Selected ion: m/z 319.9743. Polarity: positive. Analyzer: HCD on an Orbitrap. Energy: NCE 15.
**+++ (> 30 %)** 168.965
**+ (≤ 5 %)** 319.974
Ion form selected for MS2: [M+H]+. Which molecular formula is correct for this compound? C14H10BrNOS. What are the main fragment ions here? 168.965 C7H6Br+. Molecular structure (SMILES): Brc1ccc(CSc2nc3ccccc3o2)cc1.
